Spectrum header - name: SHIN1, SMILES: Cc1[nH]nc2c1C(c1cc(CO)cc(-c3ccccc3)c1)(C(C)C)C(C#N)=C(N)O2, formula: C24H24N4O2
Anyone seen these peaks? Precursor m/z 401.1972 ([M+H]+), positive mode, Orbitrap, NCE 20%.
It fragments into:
# Dominant
317.1652 [C21H21N2O+] / 340.1322 [C23H18NO2+] / 383.1873 [C24H23N4O+] / 401.1981 [C24H25N4O2+]
# Intermediate
111.0554 / 151.0866 [C8H11N2O+] / 179.0860 [C14H11+] / 219.1173 [C17H15+] / 285.1395 [C20H17N2+] / 318.1732 [C21H22N2O+]
# Minor
99.0552 [C4H7N2O+] / 125.0712 / 233.1075 [C16H13N2+]
